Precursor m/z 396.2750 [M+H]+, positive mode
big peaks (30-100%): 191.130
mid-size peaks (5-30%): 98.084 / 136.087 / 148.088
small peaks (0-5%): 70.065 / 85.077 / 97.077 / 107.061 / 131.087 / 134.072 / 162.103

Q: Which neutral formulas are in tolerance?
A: C23H33N5O (-2.0 ppm), C17H38ClN5O3 (+3.6 ppm), C16H35F2N7S (+8.7 ppm), C19H39ClFN3O2 (-9.5 ppm); 25 CHNOPSFCl formulas within 10 ppm
Q: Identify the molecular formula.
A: C23H33N5O
Q: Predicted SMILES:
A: CN1CCN(c2ncc(CN(CCCO)C3CCCc4ccccc43)cn2)CC1
Q: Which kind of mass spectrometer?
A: Bruker timsTOF Pro 2
Q: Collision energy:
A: 20/40/60 eV combined
Q: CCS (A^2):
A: 203.1
